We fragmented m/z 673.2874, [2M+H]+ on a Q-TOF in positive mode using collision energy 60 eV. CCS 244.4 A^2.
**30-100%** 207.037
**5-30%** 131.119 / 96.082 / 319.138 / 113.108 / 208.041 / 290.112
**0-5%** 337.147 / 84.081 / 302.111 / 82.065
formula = C16H18F2N4O2
rdbe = 9
name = 4-(aminomethyl)-1-[3-(2,6-difluorophenyl)-1H-pyrazole-4-carbonyl]piperidin-4-ol
smiles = Fc1cccc(F)c1-c1n[nH]cc1C(=O)N1CCC(O)(CN)CC1
